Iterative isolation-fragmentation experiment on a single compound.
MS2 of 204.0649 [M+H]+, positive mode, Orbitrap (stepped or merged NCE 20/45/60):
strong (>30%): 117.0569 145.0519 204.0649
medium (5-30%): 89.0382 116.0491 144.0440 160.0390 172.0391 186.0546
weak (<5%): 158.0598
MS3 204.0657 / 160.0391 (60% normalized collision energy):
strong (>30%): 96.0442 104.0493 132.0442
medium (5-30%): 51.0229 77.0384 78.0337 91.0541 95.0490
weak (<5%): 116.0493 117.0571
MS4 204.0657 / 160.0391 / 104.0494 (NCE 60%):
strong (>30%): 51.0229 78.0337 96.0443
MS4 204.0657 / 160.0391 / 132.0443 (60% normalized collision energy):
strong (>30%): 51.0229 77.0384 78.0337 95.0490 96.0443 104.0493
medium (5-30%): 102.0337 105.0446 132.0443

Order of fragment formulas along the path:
C11H10NO3+, minus C2H4O gives C9H6NO2+, minus C2O2 gives C7H6N+
C11H10NO3+, minus C2H4O gives C9H6NO2+, minus CO gives C8H6NO+
- Formula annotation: C11H9NO3
- Proposed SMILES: Cn1cc(C(=O)O)c2ccccc2c1=O
